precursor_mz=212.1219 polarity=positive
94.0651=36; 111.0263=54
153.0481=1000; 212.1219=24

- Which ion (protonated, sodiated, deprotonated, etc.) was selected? [M+H]+
- Neutral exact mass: 211.1143
- Formulas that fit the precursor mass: C10H17N3S (+1.4 ppm), C9H19ClFNO (+3.3 ppm), C7H18FN3OS (-4.0 ppm), C8H19FNO2P (+4.2 ppm)
- State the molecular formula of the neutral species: C10H17N3S
- Formula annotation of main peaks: 153.0481 C7H9N2S+
- Give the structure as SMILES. CCCNC1CCc2nc(N)sc2C1
- MS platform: Orbitrap ID-X
- Collision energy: NCE 30
